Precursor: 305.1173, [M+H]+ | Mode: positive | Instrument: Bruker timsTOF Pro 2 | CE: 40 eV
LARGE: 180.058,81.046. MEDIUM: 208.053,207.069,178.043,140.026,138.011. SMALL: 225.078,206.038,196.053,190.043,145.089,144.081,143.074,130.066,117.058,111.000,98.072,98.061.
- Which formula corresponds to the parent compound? C15H17ClN4O
- Major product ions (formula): 180.058 C10H11ClN+; 138.011 C7H5ClN+; 81.046 C4H5N2+
- Connectivity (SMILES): O=C(NCc1c[nH]cn1)C1CCN(c2ccccc2Cl)C1
